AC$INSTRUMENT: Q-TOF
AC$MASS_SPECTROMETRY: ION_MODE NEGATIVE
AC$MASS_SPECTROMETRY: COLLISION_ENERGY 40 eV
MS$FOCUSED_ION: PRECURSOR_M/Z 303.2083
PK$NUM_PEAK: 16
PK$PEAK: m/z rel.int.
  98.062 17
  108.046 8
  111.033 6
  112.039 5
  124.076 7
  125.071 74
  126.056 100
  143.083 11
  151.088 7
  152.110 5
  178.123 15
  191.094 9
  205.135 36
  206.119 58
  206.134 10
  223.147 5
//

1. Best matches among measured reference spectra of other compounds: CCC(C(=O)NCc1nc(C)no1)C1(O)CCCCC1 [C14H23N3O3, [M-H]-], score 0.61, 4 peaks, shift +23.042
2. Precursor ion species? [M-H]-
3. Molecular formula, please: C18H28N2O2
4. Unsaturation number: 6
5. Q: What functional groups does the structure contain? amide
6. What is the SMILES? O=C(NC1C=CCCC1)C(C)C(C)C(=O)NC1C=CCCC1
